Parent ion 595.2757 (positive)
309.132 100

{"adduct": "[2M+Na]+", "formula": "C15H18N4O2", "instrument": "Bruker timsTOF Pro 2", "collision_energy": "20 eV", "ccs": "251.3"}
